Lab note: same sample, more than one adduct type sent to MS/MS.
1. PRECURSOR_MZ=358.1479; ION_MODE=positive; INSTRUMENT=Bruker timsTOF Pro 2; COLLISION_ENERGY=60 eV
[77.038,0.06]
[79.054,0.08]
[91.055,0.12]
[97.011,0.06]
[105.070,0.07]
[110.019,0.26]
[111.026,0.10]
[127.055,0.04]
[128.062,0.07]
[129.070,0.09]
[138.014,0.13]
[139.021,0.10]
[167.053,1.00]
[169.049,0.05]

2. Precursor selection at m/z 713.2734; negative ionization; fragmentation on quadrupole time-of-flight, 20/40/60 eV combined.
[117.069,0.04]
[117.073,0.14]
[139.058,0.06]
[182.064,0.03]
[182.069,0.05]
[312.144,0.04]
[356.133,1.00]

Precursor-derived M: 357.1406 from 358.1479 as [M+H]+, 357.1403 from 713.2734 as [2M-H]-.
formula: C20H23NO3S
fragments: from the [M+H]+ precursor, 167.053 C9H11OS+; 139.021 C7H7OS+; 138.014 C7H6OS+; 110.019 C6H6S+; 91.055 C7H7+
smiles: CCCc1cc(C(=O)N2CC(C(=O)O)C(c3ccccc3)C2)sc1C
